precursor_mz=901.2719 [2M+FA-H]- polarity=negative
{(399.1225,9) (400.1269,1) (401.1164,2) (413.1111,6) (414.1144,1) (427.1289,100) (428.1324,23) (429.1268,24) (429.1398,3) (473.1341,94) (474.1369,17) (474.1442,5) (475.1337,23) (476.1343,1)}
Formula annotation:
C20H21ClN6O3
Top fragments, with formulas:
427.1289 C20H20ClN6O3-
Rings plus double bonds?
13
Instrument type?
Bruker timsTOF Pro 2
CE:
20 eV
CCS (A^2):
283.6
